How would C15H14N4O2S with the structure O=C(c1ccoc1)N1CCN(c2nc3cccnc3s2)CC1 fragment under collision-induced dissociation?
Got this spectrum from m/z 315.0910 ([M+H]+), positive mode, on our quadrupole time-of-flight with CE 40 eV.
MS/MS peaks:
315.0920 -- 7
178.0439 -- 6
164.0711 -- 35
123.0449 -- 3
121.0291 -- 2
95.0134 -- 100
CCS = 176.2
